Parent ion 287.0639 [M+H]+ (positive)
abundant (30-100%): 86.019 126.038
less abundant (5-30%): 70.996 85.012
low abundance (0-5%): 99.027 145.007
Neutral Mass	286.0558
Candidate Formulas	C10H20ClO3PS (+2.4 ppm), C10H14N4O2S2 (+2.8 ppm), C17H15ClS (-5.9 ppm); 48 CHNOPSFCl formulas within 10 ppm
Formula	C10H14N4O2S2
Smiles	Cc1nc(CNS(=O)(=O)c2cnn(C)c2)sc1C
Instrument	Bruker timsTOF Pro 2
Collision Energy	40 eV
Ccs	162.9
